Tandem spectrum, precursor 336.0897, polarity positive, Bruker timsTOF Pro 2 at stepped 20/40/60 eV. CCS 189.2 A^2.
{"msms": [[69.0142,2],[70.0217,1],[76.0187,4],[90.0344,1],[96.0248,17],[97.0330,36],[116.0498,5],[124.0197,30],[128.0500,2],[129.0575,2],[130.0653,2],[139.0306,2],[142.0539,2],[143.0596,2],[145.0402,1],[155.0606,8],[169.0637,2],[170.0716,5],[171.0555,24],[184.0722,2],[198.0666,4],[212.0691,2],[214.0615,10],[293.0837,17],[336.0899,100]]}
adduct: [M+H]+
formula: C17H10FN5O2
groups: benzene ring; pyridine; pyrimidine; aryl fluoride
smiles: Fc1cnccc1-c1nc(-c2ccc(Oc3ncccn3)cc2)no1
